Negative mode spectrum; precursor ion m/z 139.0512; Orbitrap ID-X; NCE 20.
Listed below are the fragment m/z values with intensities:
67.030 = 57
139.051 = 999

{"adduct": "[M-H]-", "neutral_mass": "140.0586", "precursor_ion": "C6H7N2O2-", "fragments": "67.030 C3H3N2-", "formula": "C6H8N2O2", "rdbe": "4", "groups": "carboxylic acid, pyrazole", "smiles": "CC(C(=O)O)n1cccn1"}
